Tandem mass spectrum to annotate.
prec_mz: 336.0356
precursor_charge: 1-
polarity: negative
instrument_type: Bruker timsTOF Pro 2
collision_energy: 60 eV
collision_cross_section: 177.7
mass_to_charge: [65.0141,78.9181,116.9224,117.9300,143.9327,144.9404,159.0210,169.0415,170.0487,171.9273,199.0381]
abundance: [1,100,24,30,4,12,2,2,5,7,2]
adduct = [M-H]-
neutral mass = 337.0426
fragments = 171.9273 C4HBrN2O-, 144.9404 C3H2BrN2-, 78.9181 Br-
formula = C14H16BrN3O2
smiles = Cc1cc(OC(C)C)ccc1NC(=O)c1[nH]ncc1Br
